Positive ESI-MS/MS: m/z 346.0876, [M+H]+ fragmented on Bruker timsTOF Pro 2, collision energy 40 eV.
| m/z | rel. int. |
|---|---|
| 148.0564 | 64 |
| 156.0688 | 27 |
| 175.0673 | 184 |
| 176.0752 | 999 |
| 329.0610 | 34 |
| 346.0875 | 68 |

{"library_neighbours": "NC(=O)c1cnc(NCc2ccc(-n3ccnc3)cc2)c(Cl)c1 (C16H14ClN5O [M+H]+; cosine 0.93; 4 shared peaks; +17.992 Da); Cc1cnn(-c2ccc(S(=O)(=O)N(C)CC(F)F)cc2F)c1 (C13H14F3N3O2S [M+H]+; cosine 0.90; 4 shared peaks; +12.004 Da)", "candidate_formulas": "C16H13ClFN5O (+3.1 ppm), C16H21ClFNS2 (+4.4 ppm), C13H13F2N3O6 (+8.9 ppm); 91 CHNOPSFCl formulas within 10 ppm", "formula": "C16H13ClFN5O", "precursor_ion": "C16H14ClFN5O+", "groups": "amide, benzene ring, pyridine, imidazole, aryl fluoride, aryl chloride", "smiles": "NC(=O)c1cnc(NCc2ccc(-n3ccnc3)c(F)c2)c(Cl)c1", "name": "5-chloro-6-({[3-fluoro-4-(1H-imidazol-1-yl)phenyl]methyl}amino)pyridine-3-carboxamide"}
